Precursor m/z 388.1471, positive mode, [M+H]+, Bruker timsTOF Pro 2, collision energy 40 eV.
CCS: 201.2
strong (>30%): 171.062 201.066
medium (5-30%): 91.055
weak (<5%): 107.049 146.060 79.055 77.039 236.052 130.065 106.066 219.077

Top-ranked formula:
C20H19F2N3O3
Canonical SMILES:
Cc1ccc(-n2[nH]c(C(=O)NCc3cccc(OCC(F)F)c3)cc2=O)cc1
